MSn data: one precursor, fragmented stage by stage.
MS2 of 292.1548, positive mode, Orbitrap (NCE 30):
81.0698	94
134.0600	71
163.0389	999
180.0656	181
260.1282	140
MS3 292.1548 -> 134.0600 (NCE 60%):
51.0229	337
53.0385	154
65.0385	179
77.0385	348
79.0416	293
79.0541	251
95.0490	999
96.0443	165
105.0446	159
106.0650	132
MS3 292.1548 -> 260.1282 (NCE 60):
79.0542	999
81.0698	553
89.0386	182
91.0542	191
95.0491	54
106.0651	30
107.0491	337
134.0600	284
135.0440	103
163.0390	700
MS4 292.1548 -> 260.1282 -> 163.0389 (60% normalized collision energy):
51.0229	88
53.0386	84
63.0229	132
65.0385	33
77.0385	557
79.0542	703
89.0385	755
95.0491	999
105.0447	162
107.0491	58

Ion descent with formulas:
C16H22NO4+ -(C8H14O3)-> C8H8NO+
C16H22NO4+ -(CH4O)-> C15H18NO3+ -(C6H11N)-> C9H7O3+
Q: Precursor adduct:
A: [M+H]+
Q: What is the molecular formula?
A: C16H21NO4
Q: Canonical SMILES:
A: COC1CCCCC1NC(=O)c1cccc(CC(=O)O)c1
